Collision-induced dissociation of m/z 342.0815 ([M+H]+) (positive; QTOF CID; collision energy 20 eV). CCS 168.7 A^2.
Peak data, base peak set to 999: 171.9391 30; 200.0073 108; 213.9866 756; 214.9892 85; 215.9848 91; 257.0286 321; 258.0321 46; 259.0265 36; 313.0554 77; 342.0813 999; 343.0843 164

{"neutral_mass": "341.0739", "precursor_ion": "C14H21BrN3O2+", "fragments": "313.0554 C13H18BrN2O2+; 257.0286 C10H14BrN2O+; 213.9866 C8H9BrNO+; 171.9391 C5H3BrNO+", "formula": "C14H20BrN3O2", "rdbe": "6", "groups": "amide, secondary amine, morpholine, aryl bromide", "smiles": "CC(C)n1cc(Br)cc1C(=O)N1CCOC2(CNC2)C1", "name": "8-[4-bromo-1-(propan-2-yl)-1H-pyrrole-2-carbonyl]-5-oxa-2,8-diazaspiro[3.5]nonane"}
